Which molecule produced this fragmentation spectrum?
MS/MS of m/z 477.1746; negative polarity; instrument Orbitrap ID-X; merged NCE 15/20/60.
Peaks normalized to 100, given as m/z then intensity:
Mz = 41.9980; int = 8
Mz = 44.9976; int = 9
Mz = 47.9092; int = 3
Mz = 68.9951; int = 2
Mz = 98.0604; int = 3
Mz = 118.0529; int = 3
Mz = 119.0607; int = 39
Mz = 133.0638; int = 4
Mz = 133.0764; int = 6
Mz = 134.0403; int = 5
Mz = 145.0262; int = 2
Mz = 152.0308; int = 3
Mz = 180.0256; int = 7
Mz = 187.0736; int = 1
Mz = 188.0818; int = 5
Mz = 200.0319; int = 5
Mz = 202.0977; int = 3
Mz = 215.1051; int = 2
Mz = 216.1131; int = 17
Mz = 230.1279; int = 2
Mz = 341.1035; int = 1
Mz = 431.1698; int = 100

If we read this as [M+HCOO]-, the neutral should be 477.1746 - 44.9982 = 432.1764 Da.
Got 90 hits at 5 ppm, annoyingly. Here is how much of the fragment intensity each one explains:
C17H24ClF3N8 -0.1 ppm, 55%
C16H25FN6O7 -1.1 ppm, 54%
C15H20F4N10O +1.5 ppm, 55%
C17H26F2N6O3S +2.0 ppm, 54%
C22H23F3N4O2 -2.1 ppm, 55%
Coverage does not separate C22H23F3N4O2 from C17H24ClF3N8; the formula is C22H23F3N4O2 (-2.1 ppm, RDBE 12).
So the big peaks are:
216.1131 C12H14N3O-, loss of C11H10F3NO3
188.0818 C10H10N3O-, loss of C13H14F3NO3
134.0403 C8H5FN-, loss of C15H19F2N3O4
133.0764 C8H9N2-, loss of C15H15F3N2O4
133.0638 C7H7N3-, loss of C16H17F3NO4
119.0607 C7H7N2-, loss of C16H17F3N2O4
41.9980 CNO-, loss of C22H24F3N3O3; cyanate
Interpreted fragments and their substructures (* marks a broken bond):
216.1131 *n1c(C)cc(-c2nnc(C3CCC3)o2)c1C
These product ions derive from Cc1cc(-c2nnc(C3CCC3)o2)c(C)n1CC(=O)NCc1ccccc1C(F)(F)F, molecular formula C22H23F3N4O2.
Isomeric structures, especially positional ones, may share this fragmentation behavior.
